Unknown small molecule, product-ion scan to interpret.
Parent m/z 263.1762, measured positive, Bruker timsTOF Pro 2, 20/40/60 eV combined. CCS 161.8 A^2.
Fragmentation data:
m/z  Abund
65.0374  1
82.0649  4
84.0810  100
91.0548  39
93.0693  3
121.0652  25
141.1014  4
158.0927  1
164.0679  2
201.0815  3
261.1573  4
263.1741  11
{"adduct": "[M+H]+", "neutral_mass": "262.1681", "formula": "C15H22N2O2", "smiles": "CCOC(CNC(=O)N1CCCC1)c1ccccc1"}
